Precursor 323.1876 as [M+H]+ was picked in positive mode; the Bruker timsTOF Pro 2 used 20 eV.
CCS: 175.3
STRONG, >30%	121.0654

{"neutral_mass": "322.1794", "candidate_formulas": "C17H27N2O2P (-2.1 ppm), C19H22N4O (+3.0 ppm), C18H26O5 (+7.1 ppm); 24 CHNOPSFCl formulas within 10 ppm", "formula": "C19H22N4O", "smiles": "COc1ccc(CN2CCCN(c3cccc(C#N)n3)CC2)cc1"}
